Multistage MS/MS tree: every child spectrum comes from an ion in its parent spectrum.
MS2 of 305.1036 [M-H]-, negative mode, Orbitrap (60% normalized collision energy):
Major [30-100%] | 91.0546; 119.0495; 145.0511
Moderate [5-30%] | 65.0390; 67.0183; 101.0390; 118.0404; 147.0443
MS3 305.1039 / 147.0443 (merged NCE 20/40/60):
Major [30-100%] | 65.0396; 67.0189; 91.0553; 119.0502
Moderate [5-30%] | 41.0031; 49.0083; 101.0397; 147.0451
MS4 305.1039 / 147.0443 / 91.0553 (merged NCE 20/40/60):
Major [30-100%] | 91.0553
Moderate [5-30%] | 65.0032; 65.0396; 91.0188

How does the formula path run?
C17H13N4O2-, minus C8H6N4 gives C9H7O2-, minus C2O2 gives C7H7-
1. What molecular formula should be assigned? C17H14N4O2
2. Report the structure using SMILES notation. c1coc(C(CNc2ncnc3cnccc23)c2ccco2)c1
